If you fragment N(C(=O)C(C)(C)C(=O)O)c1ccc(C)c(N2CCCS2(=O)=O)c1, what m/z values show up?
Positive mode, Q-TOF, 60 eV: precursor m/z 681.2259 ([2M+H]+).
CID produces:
major (> 30 %): 227.085 [C10H15N2O2S+] / 231.113 [C13H15N2O2+]
moderate (5–30 %): 135.093 [C8H11N2+]
minor (≤ 5 %): 163.121 [C10H15N2+] / 203.119 [C12H15N2O+] / 216.089 / 229.087
Ion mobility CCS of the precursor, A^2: 237.0
